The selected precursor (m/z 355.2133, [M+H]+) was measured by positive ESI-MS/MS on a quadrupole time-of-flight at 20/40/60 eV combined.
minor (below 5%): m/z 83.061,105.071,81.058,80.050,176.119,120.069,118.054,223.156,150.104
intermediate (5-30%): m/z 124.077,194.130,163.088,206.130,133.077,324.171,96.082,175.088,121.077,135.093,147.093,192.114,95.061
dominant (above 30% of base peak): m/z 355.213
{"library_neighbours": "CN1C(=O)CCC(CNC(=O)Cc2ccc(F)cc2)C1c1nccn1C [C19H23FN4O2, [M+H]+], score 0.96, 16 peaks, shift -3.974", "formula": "C20H26N4O2", "smiles": "Cc1ccccc1CC(=O)NCC1CCC(=O)N(C)C1c1nccn1C", "name": "N-{[(2S,3R)-1-methyl-2-(1-methyl-1H-imidazol-2-yl)-6-oxopiperidin-3-yl]methyl}-2-(2-methylphenyl)acetamide"}
